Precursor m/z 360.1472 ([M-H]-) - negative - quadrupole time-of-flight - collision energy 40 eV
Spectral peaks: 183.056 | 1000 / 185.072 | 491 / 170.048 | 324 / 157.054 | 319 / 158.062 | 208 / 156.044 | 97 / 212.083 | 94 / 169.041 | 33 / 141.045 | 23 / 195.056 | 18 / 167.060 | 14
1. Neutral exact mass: 361.1539
2. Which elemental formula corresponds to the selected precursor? C20H18N5O2-
3. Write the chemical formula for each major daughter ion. 185.072 C11H9N2O-; 183.056 C11H7N2O-; 157.054 C8H5N4-
4. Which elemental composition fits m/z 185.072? C11H9N2O-
5. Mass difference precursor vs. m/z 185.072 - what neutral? C9H9N3O
6. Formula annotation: C20H19N5O2
7. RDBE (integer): 14
8. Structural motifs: amide, lactam, nitrile, benzene ring, pyrrolidine, alkyne
9. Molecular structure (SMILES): C#CCCC1(CCC(=O)N2CC(C#N)C3(C2)C(=O)Nc2ccccc23)N=N1
